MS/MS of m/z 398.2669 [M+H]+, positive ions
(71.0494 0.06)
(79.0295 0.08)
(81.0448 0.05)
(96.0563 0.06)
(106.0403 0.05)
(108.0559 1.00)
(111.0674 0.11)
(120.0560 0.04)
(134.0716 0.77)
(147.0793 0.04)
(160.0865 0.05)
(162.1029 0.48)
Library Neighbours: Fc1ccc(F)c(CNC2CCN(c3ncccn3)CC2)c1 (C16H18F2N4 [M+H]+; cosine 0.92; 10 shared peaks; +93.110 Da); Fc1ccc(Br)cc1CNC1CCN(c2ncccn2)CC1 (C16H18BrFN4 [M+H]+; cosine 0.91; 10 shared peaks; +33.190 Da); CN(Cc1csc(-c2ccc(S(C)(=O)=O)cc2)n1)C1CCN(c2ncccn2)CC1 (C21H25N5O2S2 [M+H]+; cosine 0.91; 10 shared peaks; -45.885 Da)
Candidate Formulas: C18H32FN7O2 (-1.3 ppm), C21H31N7O (+1.5 ppm), C20H35N3O5 (+4.9 ppm); 37 CHNOPSFCl formulas within 10 ppm
Formula: C21H31N7O
Fragments: 162.1029 C9H12N3+, 160.0865 C9H10N3+, 134.0716 C7H8N3+, 111.0674 C4H7N4+, 108.0559 C5H6N3+, 96.0563 C4H6N3+, 79.0295 C4H3N2+, 71.0494 C4H7O+
Rdbe: 10
Name: N4-[2-(propan-2-yl)oxan-3-yl]-N6-[1-(pyrimidin-2-yl)piperidin-4-yl]pyrimidine-4,6-diamine
Smiles: CC(C)C1OCCCC1Nc1cc(NC2CCN(c3ncccn3)CC2)ncn1
Instrument: Bruker timsTOF Pro 2
Collision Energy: 60 eV
Ccs: 211.4
